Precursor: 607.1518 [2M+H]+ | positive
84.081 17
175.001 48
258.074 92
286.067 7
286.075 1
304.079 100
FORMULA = C13H12F3NO4
FRAGMENTS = 304.079 C13H13F3NO4+; 258.074 C12H11F3NO2+; 84.081 C5H10N+
SMILES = O=C(O)C1CCCCN1C(=O)c1cc(F)c(F)c(O)c1F
INSTRUMENT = Bruker timsTOF Pro 2
COLLISION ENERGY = stepped 20/40/60 eV
CCS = 223.5
